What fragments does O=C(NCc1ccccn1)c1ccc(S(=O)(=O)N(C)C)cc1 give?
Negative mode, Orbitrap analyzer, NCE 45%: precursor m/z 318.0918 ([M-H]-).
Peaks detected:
# Small [below 5%]
103.0294; 170.0275; 210.0789
# Medium [5-30%]
63.9617; 64.9695; 133.0398; 184.0425
# Large [above 30% of base peak]
108.0116; 139.9928; 141.0006
